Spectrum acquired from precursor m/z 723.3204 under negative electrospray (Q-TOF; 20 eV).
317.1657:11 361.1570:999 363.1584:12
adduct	[2M-H]-
formula	C19H23FN2O4
precursor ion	C38H45F2N4O8-
fragments	361.1570 C19H22FN2O4-
